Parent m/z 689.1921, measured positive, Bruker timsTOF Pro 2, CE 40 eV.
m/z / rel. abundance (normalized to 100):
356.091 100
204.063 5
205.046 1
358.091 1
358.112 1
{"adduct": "[2M+Na]+", "formula": "C17H16FNO5", "smiles": "COc1cc(OC)cc(C(=O)NC(C(=O)O)c2ccccc2F)c1"}
